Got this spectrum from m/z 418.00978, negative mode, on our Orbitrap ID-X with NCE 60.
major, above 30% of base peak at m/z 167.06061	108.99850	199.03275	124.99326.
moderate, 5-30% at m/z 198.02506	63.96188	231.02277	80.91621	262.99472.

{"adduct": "[M-H]-", "formula": "C18H14ClN3O3S2", "name": "3-{[(anilinocarbonyl)amino]sulfonyl}-4-[(2-chlorophenyl)sulfanyl]pyridine", "smiles": "O=C(Nc1ccccc1)NS(=O)(=O)c1cnccc1Sc1ccccc1Cl"}
